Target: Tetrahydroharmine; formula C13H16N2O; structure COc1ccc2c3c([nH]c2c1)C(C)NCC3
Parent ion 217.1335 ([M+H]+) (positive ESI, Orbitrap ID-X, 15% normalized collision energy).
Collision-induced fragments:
strong (>30%): 200.1069 [C13H14NO+] 188.1068 [C12H14NO+]
medium (5-30%): 217.1336 [C13H17N2O+] 174.0911 [C11H12NO+]
